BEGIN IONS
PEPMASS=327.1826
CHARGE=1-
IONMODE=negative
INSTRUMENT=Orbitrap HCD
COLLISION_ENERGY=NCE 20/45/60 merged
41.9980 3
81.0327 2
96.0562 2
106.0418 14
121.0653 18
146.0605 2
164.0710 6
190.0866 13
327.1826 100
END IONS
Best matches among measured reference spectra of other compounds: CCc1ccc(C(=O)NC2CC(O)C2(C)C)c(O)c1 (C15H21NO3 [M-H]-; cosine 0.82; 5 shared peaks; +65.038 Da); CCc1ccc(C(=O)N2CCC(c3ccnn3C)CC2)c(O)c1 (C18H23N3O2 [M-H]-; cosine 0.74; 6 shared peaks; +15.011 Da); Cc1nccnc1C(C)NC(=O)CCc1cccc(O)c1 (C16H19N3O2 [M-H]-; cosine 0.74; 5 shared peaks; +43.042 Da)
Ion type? [M-H]-
Neutral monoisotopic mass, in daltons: 328.1899
Possible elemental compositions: C18H24N4O2 (-0.2 ppm), C18H32OS2 (+1.3 ppm), C15H30F2O3S (+4.6 ppm); 16 CHNOPSFCl formulas within 5 ppm
Based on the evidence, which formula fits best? C18H24N4O2
Structure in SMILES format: C1CN(c2nccn2C)CCC1NC(=O)c1cc(CC)ccc1O
